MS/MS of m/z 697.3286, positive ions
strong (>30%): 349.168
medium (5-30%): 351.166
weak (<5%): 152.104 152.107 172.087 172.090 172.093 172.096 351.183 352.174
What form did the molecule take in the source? [2M+H]+
Which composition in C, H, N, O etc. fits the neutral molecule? C17H24N4O2S
Give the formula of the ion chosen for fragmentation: C34H49N8O4S2+
Name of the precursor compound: 3-[(5-tert-butyl-1,3,4-thiadiazol-2-yl)methyl]-1-(1-hydroxy-3-phenylpropan-2-yl)urea
Compound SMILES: CC(C)(C)c1nnc(CNC(=O)NC(CO)Cc2ccccc2)s1
Instrument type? Bruker timsTOF Pro 2
Which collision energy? 20 eV
CCS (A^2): 258.6
